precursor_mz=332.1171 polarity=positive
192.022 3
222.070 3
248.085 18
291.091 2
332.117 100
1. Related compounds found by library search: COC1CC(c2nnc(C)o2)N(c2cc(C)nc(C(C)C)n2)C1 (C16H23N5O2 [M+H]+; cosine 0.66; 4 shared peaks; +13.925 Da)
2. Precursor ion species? [M+H]+
3. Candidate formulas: C13H19FN3O4P (+0.3 ppm), C15H17N5O2S (-1.4 ppm), C10H21NO11 (-4.9 ppm); 26 CHNOPSFCl formulas within 5 ppm
4. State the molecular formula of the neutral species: C15H17N5O2S
5. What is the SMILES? COC1CC(c2nnc(C)o2)N(c2ncnc3sc(C)cc23)C1
6. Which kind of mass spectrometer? Orbitrap ID-X
7. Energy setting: NCE 20
